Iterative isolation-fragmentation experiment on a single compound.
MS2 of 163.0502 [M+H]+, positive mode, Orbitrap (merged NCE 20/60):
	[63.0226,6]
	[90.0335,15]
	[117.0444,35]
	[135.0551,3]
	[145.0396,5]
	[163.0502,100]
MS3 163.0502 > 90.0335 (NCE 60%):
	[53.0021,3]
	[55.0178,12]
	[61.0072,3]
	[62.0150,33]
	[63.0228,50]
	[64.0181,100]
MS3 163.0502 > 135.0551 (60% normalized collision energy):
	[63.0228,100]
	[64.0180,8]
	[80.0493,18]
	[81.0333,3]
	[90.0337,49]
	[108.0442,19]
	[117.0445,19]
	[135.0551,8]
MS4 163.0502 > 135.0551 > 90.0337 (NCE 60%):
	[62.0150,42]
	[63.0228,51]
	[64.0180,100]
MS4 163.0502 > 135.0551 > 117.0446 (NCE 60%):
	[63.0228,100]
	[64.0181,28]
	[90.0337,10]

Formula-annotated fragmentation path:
C8H7N2O2+ -(CO)-> C7H7N2O+ -(CH3NO)-> C6H4N+
C8H7N2O2+ -(CO)-> C7H7N2O+ -(H2O)-> C7H5N2+
Best-fit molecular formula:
C8H6N2O2
Proposed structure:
c1cnc2c(C(=O)O)c[nH]c2c1
